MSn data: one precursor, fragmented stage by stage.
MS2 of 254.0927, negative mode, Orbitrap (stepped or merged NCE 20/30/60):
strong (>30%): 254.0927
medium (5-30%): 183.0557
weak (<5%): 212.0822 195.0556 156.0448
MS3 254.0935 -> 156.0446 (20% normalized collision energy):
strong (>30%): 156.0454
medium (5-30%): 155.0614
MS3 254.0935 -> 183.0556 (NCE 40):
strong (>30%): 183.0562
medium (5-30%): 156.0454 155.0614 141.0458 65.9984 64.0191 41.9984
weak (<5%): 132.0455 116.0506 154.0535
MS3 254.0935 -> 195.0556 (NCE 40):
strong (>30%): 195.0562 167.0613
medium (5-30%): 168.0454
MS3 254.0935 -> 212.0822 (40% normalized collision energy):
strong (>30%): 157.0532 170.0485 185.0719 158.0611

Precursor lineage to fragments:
C14H12N3O2- -(C4H6N2O)-> C10H6NO-
C14H12N3O2- -(C3H5NO)-> C11H7N2O-
C14H12N3O2- -(C2H5NO)-> C12H7N2O-
C14H12N3O2- -(C2H2O)-> C12H10N3O-
adduct: [M-H]-
formula: C14H13N3O2
smiles: C(#N)C1CN(C(C)=O)CC12C(=O)Nc1ccccc12
